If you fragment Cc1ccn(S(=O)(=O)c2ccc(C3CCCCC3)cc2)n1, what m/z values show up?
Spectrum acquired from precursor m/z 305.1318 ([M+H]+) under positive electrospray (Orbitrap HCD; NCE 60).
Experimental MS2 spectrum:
│ M/Z │ Relative intensity │
│ 187.1230 │ 0.091 │
│ 131.0853 │ 0.110 │
│ 117.0696 │ 0.215 │
│ 105.0695 │ 0.174 │
│ 91.0538 │ 1.000 │
│ 81.0695 │ 0.096 │
│ 79.0538 │ 0.083 │
│ 67.0539 │ 0.075 │
